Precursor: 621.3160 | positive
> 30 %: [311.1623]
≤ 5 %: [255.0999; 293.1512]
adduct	[2M+H]+
formula	C16H18N6O
fragments	311.1623 C16H19N6O+; 293.1512 C16H17N6+
smiles	CC(C)(C)n1cnc(C(=O)Nc2ccccc2-c2cc[nH]n2)n1
instrument	Bruker timsTOF Pro 2
collision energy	20 eV
ccs	243.6
